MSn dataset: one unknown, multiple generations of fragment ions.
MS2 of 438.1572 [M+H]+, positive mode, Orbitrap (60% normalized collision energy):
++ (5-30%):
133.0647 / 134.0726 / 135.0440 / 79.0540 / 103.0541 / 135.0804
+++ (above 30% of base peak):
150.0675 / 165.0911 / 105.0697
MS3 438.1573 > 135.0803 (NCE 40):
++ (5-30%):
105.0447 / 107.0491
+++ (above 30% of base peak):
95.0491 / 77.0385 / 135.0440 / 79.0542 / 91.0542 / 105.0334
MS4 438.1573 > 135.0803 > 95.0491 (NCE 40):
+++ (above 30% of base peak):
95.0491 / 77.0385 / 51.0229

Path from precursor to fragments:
C22H21FN5O4+ -(C13H10FN5O3)-> C9H11O+ -(C3H4)-> C6H7O+
{"formula": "C22H20FN5O4", "smiles": "COc1ccc(CCNc2ncc3c(=O)n(-c4cccc(F)c4)c(=O)[nH]c3n2)cc1OC"}
